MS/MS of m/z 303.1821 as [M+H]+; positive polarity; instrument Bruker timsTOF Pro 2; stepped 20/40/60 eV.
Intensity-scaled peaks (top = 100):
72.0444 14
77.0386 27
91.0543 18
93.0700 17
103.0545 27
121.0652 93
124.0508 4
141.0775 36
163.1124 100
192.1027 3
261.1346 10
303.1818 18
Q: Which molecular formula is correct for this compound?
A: C16H22N4O2
Q: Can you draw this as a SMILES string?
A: CC(C)Oc1cccc(C(C)NC(=O)CCn2cncn2)c1
